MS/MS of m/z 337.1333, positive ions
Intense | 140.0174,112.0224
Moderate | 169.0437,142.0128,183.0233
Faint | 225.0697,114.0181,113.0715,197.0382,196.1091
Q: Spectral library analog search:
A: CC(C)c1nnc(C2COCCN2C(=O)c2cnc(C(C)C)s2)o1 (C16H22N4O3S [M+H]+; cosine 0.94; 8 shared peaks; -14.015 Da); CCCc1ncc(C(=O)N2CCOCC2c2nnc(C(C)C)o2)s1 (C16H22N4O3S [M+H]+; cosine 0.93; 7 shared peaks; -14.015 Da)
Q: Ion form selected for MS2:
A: [M+H]+
Q: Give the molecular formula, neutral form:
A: C15H20N4O3S
Q: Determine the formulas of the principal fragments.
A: 225.0697 C10H13N2O2S+, 169.0437 C7H9N2OS+, 140.0174 C6H6NOS+, 112.0224 C5H6NS+
Q: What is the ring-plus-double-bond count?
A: 8
Q: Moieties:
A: amide; morpholine; thiazole
Q: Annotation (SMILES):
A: CCc1ncc(C(=O)N2CCOCC2c2nnc(C(C)C)o2)s1
Q: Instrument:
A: Bruker timsTOF Pro 2
Q: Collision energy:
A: 40 eV
Q: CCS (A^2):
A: 185.9
